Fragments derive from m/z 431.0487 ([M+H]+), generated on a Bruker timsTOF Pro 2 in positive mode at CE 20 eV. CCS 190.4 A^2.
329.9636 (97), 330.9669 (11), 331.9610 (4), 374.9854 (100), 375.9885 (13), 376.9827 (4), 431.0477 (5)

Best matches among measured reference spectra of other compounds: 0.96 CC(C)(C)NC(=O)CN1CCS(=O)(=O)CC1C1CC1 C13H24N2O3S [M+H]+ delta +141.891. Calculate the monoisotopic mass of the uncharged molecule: 430.0399. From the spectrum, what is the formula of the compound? C15H18ClF3N2O3S2. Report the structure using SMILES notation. N1(S(=O)(=O)c2ccc(Cl)c(C(F)(F)F)c2)CSCC1C(=O)NC(C)(C)C.
